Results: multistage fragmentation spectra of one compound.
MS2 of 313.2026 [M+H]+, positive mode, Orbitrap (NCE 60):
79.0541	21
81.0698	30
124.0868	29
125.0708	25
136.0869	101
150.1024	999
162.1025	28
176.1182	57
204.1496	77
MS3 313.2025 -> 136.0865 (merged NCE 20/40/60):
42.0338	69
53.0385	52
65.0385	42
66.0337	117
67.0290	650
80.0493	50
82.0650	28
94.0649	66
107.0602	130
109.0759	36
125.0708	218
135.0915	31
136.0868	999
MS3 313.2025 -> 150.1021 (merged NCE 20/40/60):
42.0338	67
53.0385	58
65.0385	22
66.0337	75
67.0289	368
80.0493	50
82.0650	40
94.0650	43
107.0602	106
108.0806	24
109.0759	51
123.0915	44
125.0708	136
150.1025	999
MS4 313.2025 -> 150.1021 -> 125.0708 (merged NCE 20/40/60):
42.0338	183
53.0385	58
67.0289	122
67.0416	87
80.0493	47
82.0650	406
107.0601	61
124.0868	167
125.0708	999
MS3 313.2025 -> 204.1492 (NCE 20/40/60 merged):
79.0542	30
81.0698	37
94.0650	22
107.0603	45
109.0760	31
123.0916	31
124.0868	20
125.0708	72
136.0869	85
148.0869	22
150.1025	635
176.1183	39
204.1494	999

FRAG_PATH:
C18H25N4O+ -(C11H15NO)-> C7H10N3+
C18H25N4O+ -(C10H13NO)-> C8H12N3+
C18H25N4O+ -(C6H7NO)-> C12H18N3+
From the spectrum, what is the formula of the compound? C18H24N4O. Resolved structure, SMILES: Cc1cccc(OCC2CCCN(c3nc(C)cc(C)n3)C2)n1. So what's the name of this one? 4,6-dimethyl-2-(3-{[(6-methylpyridin-2-yl)oxy]methyl}piperidin-1-yl)pyrimidine.
